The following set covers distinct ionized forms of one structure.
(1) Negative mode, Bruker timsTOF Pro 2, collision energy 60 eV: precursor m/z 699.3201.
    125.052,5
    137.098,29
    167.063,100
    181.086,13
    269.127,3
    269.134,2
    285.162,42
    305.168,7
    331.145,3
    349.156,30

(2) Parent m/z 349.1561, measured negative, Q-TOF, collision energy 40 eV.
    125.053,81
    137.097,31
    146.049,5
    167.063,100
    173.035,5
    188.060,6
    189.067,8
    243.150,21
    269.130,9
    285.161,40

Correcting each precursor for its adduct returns 350.1637 from 699.3201 as [2M-H]-; 350.1634 from 349.1561 as [M-H]-.
- State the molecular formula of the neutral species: C18H23FN2O4
- Main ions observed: from the [2M-H]- precursor, 349.156 C18H22FN2O4-; 305.168 C17H22FN2O2-; 181.086 C10H13O3-; 167.063 C8H8FN2O-; 125.052 C6H6FN2-
- What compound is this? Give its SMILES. CC(=O)Nc1ccc(F)c(NC(=O)CC2(CC(=O)O)CCCCC2)c1
